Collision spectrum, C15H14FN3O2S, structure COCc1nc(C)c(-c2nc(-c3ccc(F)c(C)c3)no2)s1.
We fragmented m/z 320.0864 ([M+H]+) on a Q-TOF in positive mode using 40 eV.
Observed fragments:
(68.980, 6)
(69.988, 14)
(111.014, 79) <C5H5NS+>
(139.009, 100)
CCS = 178.8
